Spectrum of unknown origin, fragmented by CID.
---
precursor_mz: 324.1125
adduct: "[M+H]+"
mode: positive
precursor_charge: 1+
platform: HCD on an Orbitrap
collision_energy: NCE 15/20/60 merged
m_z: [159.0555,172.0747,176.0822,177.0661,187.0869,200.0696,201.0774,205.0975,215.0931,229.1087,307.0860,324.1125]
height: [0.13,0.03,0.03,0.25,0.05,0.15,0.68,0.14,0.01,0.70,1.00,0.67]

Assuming [M+H]+, what neutral mass results? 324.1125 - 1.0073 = 323.1052 Da.
26 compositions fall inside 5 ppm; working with C13H17N5O3S (0.0 ppm; RDBE 8).
Subformula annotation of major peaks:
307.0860 C13H15N4O3S+, loss of ammonia (H3N)
229.1087 C12H13N4O+, loss of CH5NO2S
201.0774 C10H9N4O+, loss of C3H9NO2S
187.0869 C11H11N2O+, loss of C2H7N3O2S
159.0555 C9H7N2O+, loss of C4H11N3O2S
The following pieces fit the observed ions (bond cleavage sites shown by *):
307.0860 *C(=NS(C)(=O)=O)Nc1nc(C)c2cc(OCC)ccc2n1
229.1087 *N=C(*)Nc1nc(C)c2cc(OCC)ccc2n1
187.0869 *c1nc(C)c2cc(OCC)ccc2n1
159.0555 *Oc1ccc2nc(*)nc(C)c2c1
Answer: C13H17N5O3S, CCOc1ccc2nc(NC(N)=NS(C)(=O)=O)nc(C)c2c1
